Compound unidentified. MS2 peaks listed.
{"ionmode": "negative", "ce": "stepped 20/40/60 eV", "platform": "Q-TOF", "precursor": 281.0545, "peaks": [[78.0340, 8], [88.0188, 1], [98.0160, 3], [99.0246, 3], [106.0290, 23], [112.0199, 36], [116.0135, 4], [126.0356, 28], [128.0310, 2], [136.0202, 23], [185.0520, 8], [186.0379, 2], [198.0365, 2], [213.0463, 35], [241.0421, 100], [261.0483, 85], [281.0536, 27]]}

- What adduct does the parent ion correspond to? [M-H]-
- What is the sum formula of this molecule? C13H9F3N2O2
- Resolved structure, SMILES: O=C(Cn1cc(F)ccc1=O)Nc1ccc(F)cc1F
- Substance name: N-(2,4-difluorophenyl)-2-(5-fluoro-2-oxo-1,2-dihydropyridin-1-yl)acetamide
